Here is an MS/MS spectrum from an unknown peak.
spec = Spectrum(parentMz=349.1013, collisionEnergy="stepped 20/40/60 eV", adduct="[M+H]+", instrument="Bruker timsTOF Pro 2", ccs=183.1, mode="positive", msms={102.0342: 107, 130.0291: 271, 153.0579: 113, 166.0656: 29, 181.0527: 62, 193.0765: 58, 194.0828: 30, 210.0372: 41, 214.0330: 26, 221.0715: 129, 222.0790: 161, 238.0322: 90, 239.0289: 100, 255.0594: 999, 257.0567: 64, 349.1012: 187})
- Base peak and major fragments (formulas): 255.0594 C14H11N2OS+; 239.0289 C13H7N2OS+; 130.0291 C8H4NO+
- What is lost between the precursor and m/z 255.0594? C6H6O
- what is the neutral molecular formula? C20H16N2O2S
- Substructure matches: benzene ring, thiophene
- Report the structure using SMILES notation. O=c1c2ccccc2c(-c2cccs2)nn1CCOc1ccccc1
